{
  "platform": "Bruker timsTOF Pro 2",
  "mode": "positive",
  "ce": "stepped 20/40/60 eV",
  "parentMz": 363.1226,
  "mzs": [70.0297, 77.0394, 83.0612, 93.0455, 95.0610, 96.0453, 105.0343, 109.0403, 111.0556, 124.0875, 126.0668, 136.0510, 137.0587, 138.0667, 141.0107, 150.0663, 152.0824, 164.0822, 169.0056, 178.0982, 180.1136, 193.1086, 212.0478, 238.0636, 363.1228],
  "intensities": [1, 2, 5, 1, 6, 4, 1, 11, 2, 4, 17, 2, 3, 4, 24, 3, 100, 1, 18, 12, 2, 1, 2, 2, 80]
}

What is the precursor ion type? [M+H]+
Deduce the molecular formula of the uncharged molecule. C17H19ClN4O3
Translate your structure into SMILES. COc1ccnc(N2CCN(Cc3ccc(C(=O)O)c(Cl)c3)CC2)n1
